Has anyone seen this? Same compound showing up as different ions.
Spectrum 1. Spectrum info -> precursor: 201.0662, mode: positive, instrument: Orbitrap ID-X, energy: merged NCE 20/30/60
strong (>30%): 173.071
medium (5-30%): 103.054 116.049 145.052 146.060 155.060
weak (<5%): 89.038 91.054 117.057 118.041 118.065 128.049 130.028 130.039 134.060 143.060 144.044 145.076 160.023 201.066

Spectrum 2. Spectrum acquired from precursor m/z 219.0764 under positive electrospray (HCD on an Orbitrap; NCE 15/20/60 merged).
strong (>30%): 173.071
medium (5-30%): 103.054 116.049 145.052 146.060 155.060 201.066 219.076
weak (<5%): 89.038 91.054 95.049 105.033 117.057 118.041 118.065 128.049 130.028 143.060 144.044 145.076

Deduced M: 218.0695 from 201.0662 as [M+H-H2O]+, 218.0691 from 219.0764 as [M+H]+.
Question: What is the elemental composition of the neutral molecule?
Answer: C11H10N2O3
Question: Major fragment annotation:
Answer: from the [M+H-H2O]+ precursor, 173.071 C10H9N2O+, 155.060 C10H7N2+, 143.060 C9H7N2+, 130.028 C8H4NO+
Question: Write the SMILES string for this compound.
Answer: c12ccccc1c(C)nn(CC(=O)O)c2=O
